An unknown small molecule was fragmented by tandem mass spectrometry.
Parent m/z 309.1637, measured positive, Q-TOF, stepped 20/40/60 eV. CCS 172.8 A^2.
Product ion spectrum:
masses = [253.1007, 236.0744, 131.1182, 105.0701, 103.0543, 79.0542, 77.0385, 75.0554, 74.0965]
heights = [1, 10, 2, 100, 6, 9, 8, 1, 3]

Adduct [M+H]+ -> M = 309.1637 - 1.0073 = 308.1564 Da
Mass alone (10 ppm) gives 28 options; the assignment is C16H24N2O2S, error +1.9 ppm, RDBE 6.
Main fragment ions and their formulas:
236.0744 C12H14NO2S+, loss of C4H11N
105.0701 C8H9+, loss of C8H16N2O2S
103.0543 C8H7+, loss of C8H18N2O2S
79.0542 C6H7+, loss of C10H18N2O2S
77.0385 C6H5+, loss of C10H20N2O2S; phenyl
Which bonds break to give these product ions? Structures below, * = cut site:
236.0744 *C(=O)CNC(=O)CSCc1ccc(C)cc1
105.0701 *Cc1ccc(C)cc1
103.0543 *Cc1ccc(C)cc1
79.0542 *c1ccc(*)cc1
The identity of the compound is Cc1ccc(CSCC(=O)NCC(=O)NC(C)(C)C)cc1, formula C16H24N2O2S.
